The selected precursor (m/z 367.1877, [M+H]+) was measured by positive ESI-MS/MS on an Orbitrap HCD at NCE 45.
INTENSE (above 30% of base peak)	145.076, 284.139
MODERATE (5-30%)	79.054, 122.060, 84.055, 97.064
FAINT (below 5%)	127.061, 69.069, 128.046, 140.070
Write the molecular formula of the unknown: C19H22N6O2. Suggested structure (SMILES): Cn1ncnc1C(=O)NC1CC(Cn2ccnc2-c2ccccc2)CC1O.
